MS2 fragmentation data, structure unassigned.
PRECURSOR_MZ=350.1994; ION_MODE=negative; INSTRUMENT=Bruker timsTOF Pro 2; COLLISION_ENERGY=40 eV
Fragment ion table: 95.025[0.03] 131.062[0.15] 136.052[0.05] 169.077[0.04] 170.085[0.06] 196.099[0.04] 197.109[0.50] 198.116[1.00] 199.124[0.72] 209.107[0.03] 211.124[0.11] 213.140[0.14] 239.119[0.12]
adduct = [M-H]-
formula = C20H25N5O
rdbe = 11
smiles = c1cccc2nc(C3CCCCC3)n(CC(=O)Nc3cn(C)nc3C)c12
